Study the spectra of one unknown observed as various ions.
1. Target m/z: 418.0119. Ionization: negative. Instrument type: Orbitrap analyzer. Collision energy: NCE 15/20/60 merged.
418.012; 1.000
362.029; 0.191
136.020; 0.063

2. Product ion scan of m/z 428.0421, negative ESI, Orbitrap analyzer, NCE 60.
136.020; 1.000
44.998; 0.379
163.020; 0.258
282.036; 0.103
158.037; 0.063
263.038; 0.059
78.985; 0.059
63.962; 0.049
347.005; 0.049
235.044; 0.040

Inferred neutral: 383.0425 from 418.0119 as [M+Cl]-; 383.0439 from 428.0421 as [M+HCOO]-
{"formula": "C17H12F3NO4S", "fragments": "from the [M+HCOO]- precursor, 282.036 C16H6F2NO2-; 163.020 C9H4FO2-; 136.020 C7H3FNO-; 78.985 CH3O2S-; 63.962 O2S-", "smiles": "FC1(F)Cc2c(Oc3cc(F)cc(C#N)c3)ccc(S(C)(=O)=O)c2C1O"}
